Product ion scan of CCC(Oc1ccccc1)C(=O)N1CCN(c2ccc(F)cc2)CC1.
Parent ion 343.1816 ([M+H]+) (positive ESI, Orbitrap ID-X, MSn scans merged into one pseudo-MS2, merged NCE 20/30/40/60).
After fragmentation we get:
abundant at m/z 51.023 95.049 107.049 135.080 181.113 221.145 343.181.
less abundant at m/z 77.038 98.096 105.045 122.040 138.071 150.071 179.098 207.093 249.140.
